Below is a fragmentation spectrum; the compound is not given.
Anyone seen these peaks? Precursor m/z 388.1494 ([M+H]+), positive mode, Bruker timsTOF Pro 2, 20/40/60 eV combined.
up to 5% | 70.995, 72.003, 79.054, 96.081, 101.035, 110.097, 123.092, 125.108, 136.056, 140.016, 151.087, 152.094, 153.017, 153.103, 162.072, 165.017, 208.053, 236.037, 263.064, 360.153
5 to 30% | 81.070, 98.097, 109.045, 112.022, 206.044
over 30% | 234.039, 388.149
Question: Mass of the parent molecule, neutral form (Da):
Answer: 387.1417
Question: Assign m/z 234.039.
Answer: C12H9FNOS+
Question: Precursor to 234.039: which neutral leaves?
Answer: C8H14N2O
Question: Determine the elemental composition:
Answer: C20H22FN3O2S
Question: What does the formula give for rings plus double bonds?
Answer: 11
Question: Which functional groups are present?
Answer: amide, lactam, benzene ring, piperazine, thiazole, aryl fluoride
Question: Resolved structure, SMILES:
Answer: Cc1nc(Cc2ccc(F)cc2)sc1C(=O)N1CC(=O)NC2CCCCC21
Question: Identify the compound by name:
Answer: 4-{2-[(4-fluorophenyl)methyl]-4-methyl-1,3-thiazole-5-carbonyl}-decahydroquinoxalin-2-one
